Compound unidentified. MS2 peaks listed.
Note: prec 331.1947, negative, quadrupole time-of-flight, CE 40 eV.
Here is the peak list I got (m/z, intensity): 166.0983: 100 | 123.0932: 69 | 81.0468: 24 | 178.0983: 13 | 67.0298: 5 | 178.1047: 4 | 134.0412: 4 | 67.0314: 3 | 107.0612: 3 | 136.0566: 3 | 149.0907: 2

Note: [M-H]- assumed; M = 331.1947 + 1.0073 = 332.2020 Da.
Mass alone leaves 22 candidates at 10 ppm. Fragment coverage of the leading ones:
C15H26F2N4O2 -1.2 ppm, 67%
C18H25FN4O +2.2 ppm, 67%
C10H24N10O3 -3.9 ppm, 53%
C13H28N6O2S +7.6 ppm, 53%
C15H29FN4OS -7.9 ppm, 66%
Both C18H25FN4O and C15H26F2N4O2 account for the product ions equally. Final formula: C18H25FN4O (+2.2 ppm, RDBE 8).
Diagnostic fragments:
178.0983 C9H12N3O-, loss of C9H12FN
166.0983 C8H12N3O-, loss of C10H12FN
134.0412 C8H5FN-, loss of C10H19N3O
123.0932 C7H11N2-, loss of C11H13FN2O
67.0298 C3H3N2-, loss of C15H21FN2O
These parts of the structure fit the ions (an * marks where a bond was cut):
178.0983 *CNC(=O)c1cc(C(C)(C)C)n[nH]1
166.0983 *NC(=O)c1cc(C(C)(C)C)n[nH]1
123.0932 *c1cc(C(C)(C)C)n[nH]1
67.0298 *c1cc(*)[nH]n1
Record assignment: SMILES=CN(C)C(CNC(=O)c1cc(C(C)(C)C)n[nH]1)c1cccc(F)c1; formula=C18H25FN4O
